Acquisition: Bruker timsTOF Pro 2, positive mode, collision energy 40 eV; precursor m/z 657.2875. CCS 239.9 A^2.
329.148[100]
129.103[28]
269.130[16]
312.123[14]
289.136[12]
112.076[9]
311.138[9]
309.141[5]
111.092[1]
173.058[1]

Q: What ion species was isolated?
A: [2M+H]+
Q: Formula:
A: C16H19F3N2O2
Q: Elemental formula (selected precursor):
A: C32H39F6N4O4+
Q: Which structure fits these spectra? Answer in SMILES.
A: CC1NC(=O)CCC1NC(=O)CCc1ccccc1C(F)(F)F
Q: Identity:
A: N-(2-methyl-6-oxopiperidin-3-yl)-3-[2-(trifluoromethyl)phenyl]propanamide
